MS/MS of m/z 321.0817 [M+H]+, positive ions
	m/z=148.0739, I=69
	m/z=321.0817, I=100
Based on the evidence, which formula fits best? C14H13FN4O2S. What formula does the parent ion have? C14H14FN4O2S+. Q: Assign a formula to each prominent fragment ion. 148.0739 C7H8N4+. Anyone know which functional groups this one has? sulfonamide, benzene ring, pyridine, aryl fluoride. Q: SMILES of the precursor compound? Cc1nc2c(NS(=O)(=O)c3ccc(F)c(C)c3)cccn2n1. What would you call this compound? 4-FLUORO-3-METHYL-N-{2-METHYL-[1,2,4]TRIAZOLO[1,5-A]PYRIDIN-8-YL}BENZENE-1-SULFONAMIDE. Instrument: Orbitrap ID-X. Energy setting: 20% (normalized).
